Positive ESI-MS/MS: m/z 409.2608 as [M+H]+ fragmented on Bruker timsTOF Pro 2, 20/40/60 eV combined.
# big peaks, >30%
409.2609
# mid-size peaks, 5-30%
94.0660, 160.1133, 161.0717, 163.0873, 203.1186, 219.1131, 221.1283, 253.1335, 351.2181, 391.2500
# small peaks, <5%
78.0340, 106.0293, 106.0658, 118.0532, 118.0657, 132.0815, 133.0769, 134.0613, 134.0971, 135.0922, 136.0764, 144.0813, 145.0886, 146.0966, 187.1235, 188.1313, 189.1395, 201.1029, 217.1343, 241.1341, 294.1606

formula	C24H32N4O2
fragments	219.1131 C12H15N2O2+, 163.0873 C9H11N2O+, 161.0717 C9H9N2O+
name	4-{5-[4-(2,3-dimethylphenyl)piperazine-1-carbonyl]pyridin-2-yl}-2,6-dimethylmorpholine
smiles	c1cc(N2CC(C)OC(C)C2)ncc1C(=O)N1CCN(c2cccc(C)c2C)CC1
